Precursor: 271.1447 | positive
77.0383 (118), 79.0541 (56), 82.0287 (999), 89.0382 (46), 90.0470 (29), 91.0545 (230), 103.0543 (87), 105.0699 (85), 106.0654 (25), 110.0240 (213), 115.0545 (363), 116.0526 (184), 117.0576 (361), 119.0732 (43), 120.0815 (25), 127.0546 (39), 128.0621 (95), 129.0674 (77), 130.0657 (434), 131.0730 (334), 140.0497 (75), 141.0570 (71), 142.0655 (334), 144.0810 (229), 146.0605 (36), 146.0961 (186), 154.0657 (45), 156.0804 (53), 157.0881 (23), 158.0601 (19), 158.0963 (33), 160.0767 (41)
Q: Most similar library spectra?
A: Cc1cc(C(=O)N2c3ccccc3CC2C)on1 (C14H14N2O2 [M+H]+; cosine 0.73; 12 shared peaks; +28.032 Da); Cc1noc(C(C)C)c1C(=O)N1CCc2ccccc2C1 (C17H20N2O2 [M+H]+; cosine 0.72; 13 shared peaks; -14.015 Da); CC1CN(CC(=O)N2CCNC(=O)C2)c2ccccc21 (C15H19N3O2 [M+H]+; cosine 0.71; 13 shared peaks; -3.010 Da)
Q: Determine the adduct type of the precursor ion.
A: [M+H]+
Q: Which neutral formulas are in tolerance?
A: C9H18N8S (-0.3 ppm), C16H18N2O2 (+2.2 ppm), C15H23ClO2 (-4.6 ppm), C8H23ClN6S (-7.1 ppm); 19 CHNOPSFCl formulas within 10 ppm
Q: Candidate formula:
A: C16H18N2O2
Q: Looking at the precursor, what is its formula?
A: C16H19N2O2+
Q: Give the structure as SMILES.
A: Cc1cc(C(=O)N2CCC(C)c3cccc(C)c32)on1
Q: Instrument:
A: Bruker timsTOF Pro 2
Q: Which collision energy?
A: 60 eV
Q: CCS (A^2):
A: 159.5
